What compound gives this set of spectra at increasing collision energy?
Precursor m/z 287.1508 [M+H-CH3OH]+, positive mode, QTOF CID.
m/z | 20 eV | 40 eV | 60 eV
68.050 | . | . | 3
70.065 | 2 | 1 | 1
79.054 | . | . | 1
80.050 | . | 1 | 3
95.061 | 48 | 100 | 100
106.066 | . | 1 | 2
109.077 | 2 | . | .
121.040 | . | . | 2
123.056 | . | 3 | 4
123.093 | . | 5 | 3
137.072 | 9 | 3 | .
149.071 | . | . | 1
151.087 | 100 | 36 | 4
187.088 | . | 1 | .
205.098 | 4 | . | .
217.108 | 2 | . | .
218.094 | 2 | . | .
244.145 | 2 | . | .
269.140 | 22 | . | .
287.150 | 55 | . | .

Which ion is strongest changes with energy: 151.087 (C8H11N2O+) at the low end, 95.061 (C5H7N2+) at the high end.
1. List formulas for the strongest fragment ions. 269.140 C15H17N4O+; 151.087 C8H11N2O+; 95.061 C5H7N2+
2. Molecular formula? C16H22N4O3
3. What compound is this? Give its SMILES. COCc1ccc(C2CCCN2C(=O)NCc2cnn(C)c2)o1
